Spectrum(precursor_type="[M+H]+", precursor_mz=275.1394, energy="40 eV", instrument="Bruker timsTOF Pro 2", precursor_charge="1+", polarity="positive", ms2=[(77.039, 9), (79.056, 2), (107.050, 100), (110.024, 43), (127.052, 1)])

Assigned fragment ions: 110.024 C5H4NO2+, 107.050 C7H7O+, 77.039 C6H5+
Which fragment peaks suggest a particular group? 107.050 = hydroxybenzyl; 77.039 = phenyl
Which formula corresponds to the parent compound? C15H18N2O3
Assigned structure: Cc1ocnc1C(=O)NC(C)CCc1ccc(O)cc1
